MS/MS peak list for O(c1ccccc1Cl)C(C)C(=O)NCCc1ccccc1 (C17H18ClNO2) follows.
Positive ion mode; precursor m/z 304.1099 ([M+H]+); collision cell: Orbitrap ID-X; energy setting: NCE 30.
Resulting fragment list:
mass/charge,I(rel),Ion
105.070,100,C8H9+
148.112,94,C10H14N+
104.062,55,C8H8+
155.026,51,C8H8ClO+
131.085,32,
122.096,22,C8H12N+
176.107,9,C11H14NO+
86.060,8,C4H8NO+
177.115,7,C11H15NO+
148.076,6,C9H10NO+
158.096,3,C11H12N+
304.111,3,
